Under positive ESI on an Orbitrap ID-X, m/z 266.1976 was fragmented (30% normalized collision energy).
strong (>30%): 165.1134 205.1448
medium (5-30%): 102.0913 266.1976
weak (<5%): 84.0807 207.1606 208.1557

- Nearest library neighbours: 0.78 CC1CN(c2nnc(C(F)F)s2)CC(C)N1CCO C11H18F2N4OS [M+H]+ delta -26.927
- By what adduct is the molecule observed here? [M+H]+
- What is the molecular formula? C13H23N5O
- Write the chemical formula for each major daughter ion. 205.1448 C11H17N4+, 165.1134 C8H13N4+, 102.0913 C5H12NO+
- What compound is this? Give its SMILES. Cc1nnc(N2CC(C)N(CCO)C(C)C2)nc1C
- Identify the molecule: 2-[(2R,6S)-4-(5,6-dimethyl-1,2,4-triazin-3-yl)-2,6-dimethylpiperazin-1-yl]ethan-1-ol
